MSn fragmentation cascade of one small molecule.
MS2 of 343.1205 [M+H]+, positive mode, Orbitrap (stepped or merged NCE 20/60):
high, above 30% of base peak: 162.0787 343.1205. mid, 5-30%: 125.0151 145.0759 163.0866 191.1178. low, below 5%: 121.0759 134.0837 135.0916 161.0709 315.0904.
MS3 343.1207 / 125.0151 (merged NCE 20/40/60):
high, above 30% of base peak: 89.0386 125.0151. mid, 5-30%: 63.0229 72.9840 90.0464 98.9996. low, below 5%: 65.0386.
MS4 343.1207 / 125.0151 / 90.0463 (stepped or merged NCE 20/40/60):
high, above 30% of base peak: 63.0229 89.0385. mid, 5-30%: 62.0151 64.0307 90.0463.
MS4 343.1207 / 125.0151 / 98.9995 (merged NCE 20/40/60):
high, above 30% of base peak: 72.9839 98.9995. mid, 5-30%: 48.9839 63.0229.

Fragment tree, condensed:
C19H20ClN2O2+, minus C12H14N2O2 gives C7H6Cl+, minus Cl gives C7H6+
C19H20ClN2O2+, minus C12H14N2O2 gives C7H6Cl+, minus C2H2 gives C5H4Cl+
1. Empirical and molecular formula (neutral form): C19H19ClN2O2
2. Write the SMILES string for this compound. CCN1C(=O)CCc2cc(NC(=O)Cc3ccccc3Cl)ccc21
3. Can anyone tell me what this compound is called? 2-(2-chlorophenyl)-N-(1-ethyl-2-oxo-1,2,3,4-tetrahydroquinolin-6-yl)acetamide
